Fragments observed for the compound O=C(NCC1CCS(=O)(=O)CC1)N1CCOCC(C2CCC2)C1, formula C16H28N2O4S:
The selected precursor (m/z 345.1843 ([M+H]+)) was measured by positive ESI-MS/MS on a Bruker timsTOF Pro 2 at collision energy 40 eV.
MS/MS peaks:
**intense [30-100%]** 156.1388 [C9H18NO+],95.0860 [C7H11+]
**moderate [5-30%]** 74.0607 [C3H8NO+]
**faint [0-5%]** 147.0476 [C6H11O2S+],93.0704 [C7H9+],81.0702 [C6H9+],70.0295 [C3H4NO+],67.0547 [C5H7+]
